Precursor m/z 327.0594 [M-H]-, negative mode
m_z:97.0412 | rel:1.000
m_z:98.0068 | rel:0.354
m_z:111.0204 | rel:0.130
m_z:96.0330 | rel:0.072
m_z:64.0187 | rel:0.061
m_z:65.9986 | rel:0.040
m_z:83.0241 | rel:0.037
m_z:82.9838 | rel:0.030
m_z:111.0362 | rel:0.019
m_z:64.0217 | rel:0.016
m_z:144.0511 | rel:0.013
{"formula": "C12H16N4O3S2", "fragments": "98.0068 C4H4NS-; 97.0412 C4H5N2O-; 96.0330 C4H4N2O-", "rdbe": "7", "groups": "sulfonamide, thiazole", "smiles": "Cc1cnc(C(NS(=O)(=O)c2c(N)noc2C)C2CC2)s1", "instrument": "Bruker timsTOF Pro 2", "collision_energy": "60 eV", "ccs": "169.4"}
